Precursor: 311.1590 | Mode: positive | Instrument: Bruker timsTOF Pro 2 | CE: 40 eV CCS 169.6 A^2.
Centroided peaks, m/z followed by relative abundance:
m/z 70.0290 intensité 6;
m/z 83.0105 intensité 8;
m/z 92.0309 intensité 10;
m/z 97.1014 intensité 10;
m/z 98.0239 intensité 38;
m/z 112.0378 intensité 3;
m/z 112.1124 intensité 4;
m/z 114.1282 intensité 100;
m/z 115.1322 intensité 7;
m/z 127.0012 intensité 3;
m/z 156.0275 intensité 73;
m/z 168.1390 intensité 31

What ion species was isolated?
[M+H]+
From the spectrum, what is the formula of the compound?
C13H21F3N2O3
Structural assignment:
C(OC(=O)NCCC(=O)N1C(C)CCCC1C)C(F)(F)F
